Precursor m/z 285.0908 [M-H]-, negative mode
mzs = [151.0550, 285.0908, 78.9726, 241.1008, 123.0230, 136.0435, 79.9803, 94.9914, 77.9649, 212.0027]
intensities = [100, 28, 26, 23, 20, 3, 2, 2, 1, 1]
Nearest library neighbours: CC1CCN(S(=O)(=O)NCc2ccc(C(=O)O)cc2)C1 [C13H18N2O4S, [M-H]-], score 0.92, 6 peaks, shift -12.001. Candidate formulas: C15H14F4O (0.0 ppm), C11H20ClFO5 (-0.9 ppm), C12H18N2O4S (-2.3 ppm), C10H12F2N6O2 (-3.2 ppm), C12H24ClFS2 (-3.9 ppm); 41 CHNOPSFCl formulas within 10 ppm. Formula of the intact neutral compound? C12H18N2O4S. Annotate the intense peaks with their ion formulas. 241.1008 C11H17N2O2S-, 123.0230 C2H7N2O2S-, 78.9726 HNO2S-. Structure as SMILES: CCN(CC)S(=O)(=O)NCc1ccc(C(=O)O)cc1. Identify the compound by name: 4-{[(diethylsulfamoyl)amino]methyl}benzoic acid. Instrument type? Bruker timsTOF Pro 2. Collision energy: stepped 20/40/60 eV. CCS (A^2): 191.3.
